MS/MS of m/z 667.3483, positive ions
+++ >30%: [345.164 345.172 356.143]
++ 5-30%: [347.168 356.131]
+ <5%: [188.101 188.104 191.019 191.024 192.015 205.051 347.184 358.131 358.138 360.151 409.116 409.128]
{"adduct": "[2M+Na]+", "formula": "C19H22N4O", "smiles": "Cc1cc(C)n(C2CCCN(C(=O)c3ccc4cc[nH]c4c3)C2)n1", "instrument": "Bruker timsTOF Pro 2", "collision_energy": "40 eV", "ccs": "254.5"}
